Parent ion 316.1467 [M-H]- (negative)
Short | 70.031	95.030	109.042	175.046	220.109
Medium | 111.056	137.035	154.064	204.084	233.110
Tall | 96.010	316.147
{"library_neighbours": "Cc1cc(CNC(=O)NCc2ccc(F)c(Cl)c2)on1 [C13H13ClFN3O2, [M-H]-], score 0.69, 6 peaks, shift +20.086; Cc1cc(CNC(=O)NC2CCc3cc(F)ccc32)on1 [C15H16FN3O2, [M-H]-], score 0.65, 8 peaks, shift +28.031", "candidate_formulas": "C17H20FN3O2 (+0.1 ppm), C20H19N3O (+3.7 ppm), C15H25FNO3P (-5.1 ppm), C11H22F3N3O4 (-7.1 ppm), C9H21F2N5O5 (+9.1 ppm); 29 CHNOPSFCl formulas within 10 ppm", "formula": "C17H20FN3O2", "smiles": "Cc1cc(CNC(=O)NC2(c3ccc(F)cc3)CCCC2)on1", "instrument": "Bruker timsTOF Pro 2", "collision_energy": "20 eV", "ccs": "175.8"}
